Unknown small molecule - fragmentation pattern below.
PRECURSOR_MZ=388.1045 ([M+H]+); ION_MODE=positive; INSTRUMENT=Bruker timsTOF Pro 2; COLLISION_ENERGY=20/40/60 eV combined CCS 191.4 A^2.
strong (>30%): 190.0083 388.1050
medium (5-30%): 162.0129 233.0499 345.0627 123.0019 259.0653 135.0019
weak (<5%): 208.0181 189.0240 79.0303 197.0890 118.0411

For [M+H]+ the neutral molecule weighs 388.1045 - 1.0073 = 387.0972.
Of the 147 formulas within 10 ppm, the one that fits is C18H15F2N5OS (+1.8 ppm, RDBE 13).
Peak-by-peak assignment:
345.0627 C16H11F2N4OS+, loss of C2H5N
259.0653 C12H11N4OS+, loss of C6H5F2N
233.0499 C10H9N4OS+, loss of C8H7F2N
190.0083 C8H4N3OS+, loss of C10H12F2N2
With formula C18H15F2N5OS, the structure that explains the spectrum is O=C(c1csc(-c2cnccn2)n1)N1CCN(c2cc(F)ccc2F)CC1.
